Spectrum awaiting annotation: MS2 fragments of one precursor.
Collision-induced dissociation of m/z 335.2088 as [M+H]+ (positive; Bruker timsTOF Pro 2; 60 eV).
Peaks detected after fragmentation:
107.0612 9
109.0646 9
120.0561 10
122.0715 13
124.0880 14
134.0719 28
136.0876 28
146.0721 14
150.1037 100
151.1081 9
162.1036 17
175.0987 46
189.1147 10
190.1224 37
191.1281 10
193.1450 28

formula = C17H26N4O3
smiles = O=C(COCC1CCOC1)N1CCN(c2cc(C3CC3)n[nH]2)CC1
name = 1-[4-(3-cyclopropyl-1H-pyrazol-5-yl)piperazin-1-yl]-2-[(oxolan-3-yl)methoxy]ethan-1-one
